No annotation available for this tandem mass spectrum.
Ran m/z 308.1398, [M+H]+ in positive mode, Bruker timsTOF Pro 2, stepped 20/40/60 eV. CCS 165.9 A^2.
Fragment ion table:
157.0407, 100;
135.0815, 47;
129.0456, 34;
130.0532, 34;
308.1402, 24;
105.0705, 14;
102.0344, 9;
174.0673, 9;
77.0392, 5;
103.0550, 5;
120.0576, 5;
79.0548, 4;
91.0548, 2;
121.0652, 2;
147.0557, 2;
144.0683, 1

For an [M+H]+ ion, the uncharged species has mass 308.1398 - 1.0073 = 307.1325 Da.
Candidate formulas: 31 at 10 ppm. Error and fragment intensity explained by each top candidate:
C18H17N3O2 +1.5 ppm, 100%
C15H18FN3O3 -2.3 ppm, 100%
C11H14FN9O +6.5 ppm, 100%
Coverage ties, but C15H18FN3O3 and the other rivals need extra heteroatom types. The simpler C18H17N3O2 is right (+1.5 ppm; RDBE 12).
Proposed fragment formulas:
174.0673 C9H8N3O+, loss of C9H10O
157.0407 C9H5N2O+, loss of C9H13NO
135.0815 C9H11O+, loss of C9H7N3O
130.0532 C8H6N2+, loss of C10H12NO2
129.0456 C8H5N2+, loss of C10H13NO2
105.0705 C8H9+, loss of C10H9N3O2
77.0392 C6H5+, loss of C12H13N3O2; phenyl
Bond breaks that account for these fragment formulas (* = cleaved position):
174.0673 *NC(=O)c1ccc2nccnc2c1
157.0407 *C(=O)c1ccc2nccnc2c1
135.0815 *CCc1ccc(OC)cc1
130.0532 *c1ccc2nccnc2c1
Result: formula C18H17N3O2, SMILES COc1ccc(CCNC(=O)c2ccc3nccnc3c2)cc1
